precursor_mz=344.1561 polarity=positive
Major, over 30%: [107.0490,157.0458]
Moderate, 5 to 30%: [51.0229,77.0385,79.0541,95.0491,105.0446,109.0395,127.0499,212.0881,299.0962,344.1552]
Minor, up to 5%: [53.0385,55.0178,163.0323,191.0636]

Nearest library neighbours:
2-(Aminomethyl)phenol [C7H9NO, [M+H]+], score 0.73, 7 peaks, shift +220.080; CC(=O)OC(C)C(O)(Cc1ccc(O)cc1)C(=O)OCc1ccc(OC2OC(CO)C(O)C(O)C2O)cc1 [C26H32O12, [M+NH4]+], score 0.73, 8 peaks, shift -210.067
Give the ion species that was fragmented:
[M+H]+
Which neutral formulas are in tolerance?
C13H21N5O6 (-1.0 ppm), C19H19F2N3O (-2.3 ppm), C13H27ClFN3O2S (-2.4 ppm); 25 CHNOPSFCl formulas within 5 ppm
Chemical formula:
C19H19F2N3O
Which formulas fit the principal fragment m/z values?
299.0962 C17H13F2N2O+; 212.0881 C11H12F2NO+; 157.0458 C8H7F2O+; 107.0490 C7H7O+; 95.0491 C6H7O+; 79.0541 C6H7+; 77.0385 C6H5+; 51.0229 C4H3+
Which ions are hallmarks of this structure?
107.0490 = hydroxybenzyl, 77.0385 = phenyl
Functional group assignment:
tertiary amine; benzene ring; imidazole
Output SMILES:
Cc1nc2ccccc2n1C1CN(Cc2ccc(OC(F)F)cc2)C1
Instrument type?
Orbitrap ID-X, MSn scans merged into one pseudo-MS2
CE:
stepped or merged NCE 20/30/40/60
